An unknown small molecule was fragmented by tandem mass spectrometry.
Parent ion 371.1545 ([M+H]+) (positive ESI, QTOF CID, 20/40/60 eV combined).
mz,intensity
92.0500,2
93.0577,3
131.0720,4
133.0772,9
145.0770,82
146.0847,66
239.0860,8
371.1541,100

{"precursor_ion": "C19H23N4O2S+", "formula": "C19H22N4O2S", "smiles": "CCNS(=O)(=O)c1ccc2c(c1)N(Cc1cnc3cc(C)ccn13)CC2", "name": "N-ethyl-1-({7-methylimidazo[1,2-a]pyridin-3-yl}methyl)-2,3-dihydro-1H-indole-6-sulfonamide"}
